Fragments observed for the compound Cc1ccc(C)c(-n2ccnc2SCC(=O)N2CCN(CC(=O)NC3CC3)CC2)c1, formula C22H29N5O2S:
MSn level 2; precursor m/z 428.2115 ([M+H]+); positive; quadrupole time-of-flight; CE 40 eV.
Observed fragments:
mz,intensity,formula
99.092,2,C5H11N2+
144.081,10,
158.097,18,
203.064,4,C11H11N2S+
217.080,12,C12H13N2S+
245.075,100,C13H13N2OS+
247.071,6,
Ion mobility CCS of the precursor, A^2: 200.5
